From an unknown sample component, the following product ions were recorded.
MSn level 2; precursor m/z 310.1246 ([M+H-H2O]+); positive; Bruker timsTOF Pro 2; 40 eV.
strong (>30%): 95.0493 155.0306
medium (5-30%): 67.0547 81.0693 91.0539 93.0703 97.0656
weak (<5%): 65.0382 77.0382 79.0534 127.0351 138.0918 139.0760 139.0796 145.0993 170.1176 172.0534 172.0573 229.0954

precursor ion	C16H18F2NO3+
diagnostic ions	77.0382 = phenyl
formula	C16H19F2NO4
rdbe	7
groups	carboxylic acid; amide; benzene ring; aryl fluoride
smiles	Cc1cc(F)c(C(=O)NCC(C(=O)O)C2CCOCC2)c(F)c1
name	3-[(2,6-difluoro-4-methylphenyl)formamido]-2-(oxan-4-yl)propanoic acid
